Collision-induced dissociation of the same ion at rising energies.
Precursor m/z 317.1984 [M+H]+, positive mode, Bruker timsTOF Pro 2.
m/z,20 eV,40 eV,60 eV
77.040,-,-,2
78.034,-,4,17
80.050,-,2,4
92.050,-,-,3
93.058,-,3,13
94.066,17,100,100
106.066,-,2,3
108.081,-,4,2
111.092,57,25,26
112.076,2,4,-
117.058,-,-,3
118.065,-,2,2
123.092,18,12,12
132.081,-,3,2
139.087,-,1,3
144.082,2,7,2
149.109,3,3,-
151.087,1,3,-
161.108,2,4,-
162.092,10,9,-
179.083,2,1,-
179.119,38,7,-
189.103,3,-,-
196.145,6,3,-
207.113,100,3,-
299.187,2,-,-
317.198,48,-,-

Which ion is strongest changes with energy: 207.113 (C11H15N2O2+) at the low end, 94.066 (C6H8N+) at the high end.
Question: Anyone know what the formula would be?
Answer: C17H24N4O2
Question: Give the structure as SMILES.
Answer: Cc1nn(C)c(C)c1C1OCCC1NC(=O)C(C)n1cccc1
Question: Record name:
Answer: 2-(1H-pyrrol-1-yl)-N-[(2R,3S)-2-(1,3,5-trimethyl-1H-pyrazol-4-yl)oxolan-3-yl]propanamide
